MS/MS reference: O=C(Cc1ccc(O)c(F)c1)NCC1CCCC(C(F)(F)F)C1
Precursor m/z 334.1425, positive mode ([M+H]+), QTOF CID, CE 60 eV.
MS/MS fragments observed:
m/z 77.0392 (I 121)
m/z 79.0549 (I 45)
m/z 83.0292 (I 41)
m/z 97.0451 (I 104)
m/z 103.0360 (I 69)
m/z 105.0343 (I 108)
m/z 105.0703 (I 49)
m/z 109.0451 (I 38)
m/z 123.0605 (I 70)
m/z 125.0404 (I 1000)
m/z 125.0766 (I 79)
m/z 145.0827 (I 22)
